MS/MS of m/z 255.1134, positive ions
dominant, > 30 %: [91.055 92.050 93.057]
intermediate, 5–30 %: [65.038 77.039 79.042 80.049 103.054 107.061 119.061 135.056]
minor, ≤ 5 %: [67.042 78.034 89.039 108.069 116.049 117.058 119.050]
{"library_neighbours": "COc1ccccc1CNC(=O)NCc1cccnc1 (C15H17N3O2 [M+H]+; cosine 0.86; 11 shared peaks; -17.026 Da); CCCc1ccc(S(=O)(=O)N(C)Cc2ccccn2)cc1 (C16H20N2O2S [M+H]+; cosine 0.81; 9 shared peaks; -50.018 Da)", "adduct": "[M+H]+", "formula": "C15H14N2O2", "diagnostic_ions": "91.055 = benzyl/tropylium; 77.039 = phenyl", "rdbe": "10", "groups": "amide, benzene ring, pyridine", "smiles": "c1cncc(CNC(=O)C2Cc3ccccc3O2)c1", "instrument": "Bruker timsTOF Pro 2", "collision_energy": "60 eV", "ccs": "159.2"}
